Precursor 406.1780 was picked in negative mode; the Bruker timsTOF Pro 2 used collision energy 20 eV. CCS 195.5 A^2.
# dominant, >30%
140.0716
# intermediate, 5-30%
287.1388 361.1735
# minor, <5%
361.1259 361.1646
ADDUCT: [M+HCOO]-
FORMULA: C19H24FN3O3
SMILES: C1CN(C(=O)CCC(=O)NCCC)CCC1c1noc2cc(F)ccc12
